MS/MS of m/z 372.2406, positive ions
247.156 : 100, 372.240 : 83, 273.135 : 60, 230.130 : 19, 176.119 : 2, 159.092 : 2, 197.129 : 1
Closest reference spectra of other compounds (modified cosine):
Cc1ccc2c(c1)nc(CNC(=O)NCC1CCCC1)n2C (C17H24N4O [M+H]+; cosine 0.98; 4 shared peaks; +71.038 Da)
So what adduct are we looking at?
[M+H]+
Formula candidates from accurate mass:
C19H34ClN3O2 (-1.7 ppm), C11H31FN9O2P (+2.9 ppm), C20H29N5O2 (+3.2 ppm), C25H29N3 (-7.6 ppm), C13H34N5O5P (+9.6 ppm); 30 CHNOPSFCl formulas within 10 ppm
Which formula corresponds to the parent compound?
C20H29N5O2
Fragmentation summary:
273.135 C14H17N4O2+, 247.156 C13H19N4O+, 230.130 C13H16N3O+
How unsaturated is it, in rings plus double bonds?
9
Assigned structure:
O=C(CCNC(=O)NC1CCCCC1)NCCCc1nc2ccccc2[nH]1
Exam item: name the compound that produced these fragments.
N-[3-(1H-1,3-benzodiazol-2-yl)propyl]-3-[(cyclohexylcarbamoyl)amino]propanamide
Instrument:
Bruker timsTOF Pro 2
Which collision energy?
20 eV
CCS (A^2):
197.7
